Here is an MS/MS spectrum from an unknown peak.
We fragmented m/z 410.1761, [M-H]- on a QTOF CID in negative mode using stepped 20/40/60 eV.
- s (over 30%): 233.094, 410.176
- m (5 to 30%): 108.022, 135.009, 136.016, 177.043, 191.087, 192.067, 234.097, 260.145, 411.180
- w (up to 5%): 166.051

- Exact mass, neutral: 411.1828
- What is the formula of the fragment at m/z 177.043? C9H7NO3-
- What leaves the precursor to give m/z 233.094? C7H15NO2S
- Elemental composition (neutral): C19H29N3O5S
- double_bond_equivalents: 7
- Give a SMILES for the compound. COc1ccc(C(=O)N2CCN(S(=O)(=O)N(C)C3CCCCC3)CC2)c(O)c1
